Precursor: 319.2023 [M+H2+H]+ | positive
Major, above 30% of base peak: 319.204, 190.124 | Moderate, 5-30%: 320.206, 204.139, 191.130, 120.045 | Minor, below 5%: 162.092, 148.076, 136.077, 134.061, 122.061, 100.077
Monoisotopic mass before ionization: 316.1787
Candidate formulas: C10H26ClFN6O2 (+1.2 ppm), C18H24N2O3 (+2.2 ppm), C8H25FN8O2S (-3.6 ppm), C12H26F2N2O5 (-5.1 ppm), C13H24F4N2O2 (+6.3 ppm); 24 CHNOPSFCl formulas within 10 ppm
Elemental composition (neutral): C18H24N2O3
Which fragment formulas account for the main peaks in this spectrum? 204.139 C13H18NO+, 190.124 C12H16NO+, 162.092 C10H12NO+, 136.077 C8H10NO+, 120.045 C7H6NO+
Structural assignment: COc1cccc(C2(NC(=O)C3CCCN(C(C)=O)C3)CC2)c1
MS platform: Bruker timsTOF Pro 2
Collision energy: stepped 20/40/60 eV
CCS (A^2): 176.7
